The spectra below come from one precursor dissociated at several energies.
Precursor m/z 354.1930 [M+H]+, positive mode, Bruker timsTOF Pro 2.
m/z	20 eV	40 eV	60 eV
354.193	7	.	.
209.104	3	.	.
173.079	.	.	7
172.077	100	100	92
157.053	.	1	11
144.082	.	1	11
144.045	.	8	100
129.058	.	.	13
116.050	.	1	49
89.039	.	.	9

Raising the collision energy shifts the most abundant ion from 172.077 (C11H10NO+) to 144.045 (C9H6NO+).
{"formula": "C19H23N5O2", "smiles": "c1(C2CN(C(=O)c3cn(CC)c4ccccc34)CC2OC)cn(C)nn1"}
